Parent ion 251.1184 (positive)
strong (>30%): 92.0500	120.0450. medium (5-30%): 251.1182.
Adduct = [M+H-NH3]+
Formula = C16H17N3O
Smiles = Cc1cncc(C(=O)NC2Cc3ccccc3C2N)c1
Instrument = Bruker timsTOF Pro 2
Collision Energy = 20/40/60 eV combined
Ccs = 158.8
